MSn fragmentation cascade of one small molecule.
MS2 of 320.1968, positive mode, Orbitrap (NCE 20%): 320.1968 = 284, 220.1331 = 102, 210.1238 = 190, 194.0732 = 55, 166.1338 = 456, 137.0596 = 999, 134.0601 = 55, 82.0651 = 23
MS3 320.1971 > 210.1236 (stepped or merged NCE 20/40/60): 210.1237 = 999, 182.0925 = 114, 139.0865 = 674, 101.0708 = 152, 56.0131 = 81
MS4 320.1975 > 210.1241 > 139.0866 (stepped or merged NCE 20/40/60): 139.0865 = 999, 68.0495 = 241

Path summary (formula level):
C17H26N3O3+ -(C7H10O)-> C10H16N3O2+ -(C3H5NO)-> C7H11N2O+
So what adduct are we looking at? [M+H]+. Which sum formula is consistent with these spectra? C17H25N3O3. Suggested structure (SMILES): CCCc1occc1C(=O)N1CCC(N2CCCNC2=O)CC1.
